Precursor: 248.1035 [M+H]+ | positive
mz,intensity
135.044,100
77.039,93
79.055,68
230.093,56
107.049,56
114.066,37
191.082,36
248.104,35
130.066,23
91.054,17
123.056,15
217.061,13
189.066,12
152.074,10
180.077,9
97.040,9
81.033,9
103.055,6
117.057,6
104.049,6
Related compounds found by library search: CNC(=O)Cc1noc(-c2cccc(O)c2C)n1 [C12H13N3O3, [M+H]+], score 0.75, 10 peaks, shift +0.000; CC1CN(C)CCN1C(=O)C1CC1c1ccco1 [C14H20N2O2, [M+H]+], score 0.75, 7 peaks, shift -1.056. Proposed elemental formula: C12H13N3O3. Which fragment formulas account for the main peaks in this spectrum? 230.093 C12H12N3O2+; 79.055 C6H7+; 77.039 C6H5+. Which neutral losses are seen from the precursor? H2O (water) to 230.093. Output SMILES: CNC(=O)Cc1noc(C2CC2c2ccco2)n1. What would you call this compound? 2-{5-[2-(furan-2-yl)cyclopropyl]-1,2,4-oxadiazol-3-yl}-N-methylacetamide. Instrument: Bruker timsTOF Pro 2. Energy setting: 20/40/60 eV combined. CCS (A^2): 158.2.
